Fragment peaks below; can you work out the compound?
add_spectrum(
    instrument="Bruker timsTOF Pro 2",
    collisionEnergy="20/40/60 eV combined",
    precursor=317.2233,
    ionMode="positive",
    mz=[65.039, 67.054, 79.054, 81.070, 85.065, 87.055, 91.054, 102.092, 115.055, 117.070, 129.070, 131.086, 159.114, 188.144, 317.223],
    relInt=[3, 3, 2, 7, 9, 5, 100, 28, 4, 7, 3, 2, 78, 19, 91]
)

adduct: [M+H]+
diagnostic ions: 91.054 = benzyl/tropylium
formula: C19H28N2O2
rdbe: 7
groups: amide; secondary amine; benzene ring
smiles: O=C(CNC1CCCC1Cc1ccccc1)NC1CCOCC1
